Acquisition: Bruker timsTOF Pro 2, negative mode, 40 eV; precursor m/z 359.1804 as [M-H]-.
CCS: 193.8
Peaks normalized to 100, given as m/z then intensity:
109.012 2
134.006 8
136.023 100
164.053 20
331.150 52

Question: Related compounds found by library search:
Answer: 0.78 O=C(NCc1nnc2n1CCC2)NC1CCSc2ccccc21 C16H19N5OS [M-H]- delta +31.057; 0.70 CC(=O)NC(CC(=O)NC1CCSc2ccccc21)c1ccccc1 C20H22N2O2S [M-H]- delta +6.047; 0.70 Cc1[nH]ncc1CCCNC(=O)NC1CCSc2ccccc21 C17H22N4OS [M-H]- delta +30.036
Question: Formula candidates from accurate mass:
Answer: C15H31F3N2S2 (-1.1 ppm), C14H27F3N2O5 (+1.3 ppm), C20H28N2O2S (+1.5 ppm); 62 CHNOPSFCl formulas within 10 ppm
Question: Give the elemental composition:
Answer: C20H28N2O2S
Question: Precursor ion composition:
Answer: C20H27N2O2S-
Question: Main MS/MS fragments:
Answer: 331.150 C18H23N2O2S-; 164.053 C9H10NS-; 136.023 C7H6NS-; 134.006 C7H4NS-
Question: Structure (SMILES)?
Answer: CC(C)(C)C(=O)N1CCC(C(=O)NC2CCSc3ccccc32)CC1
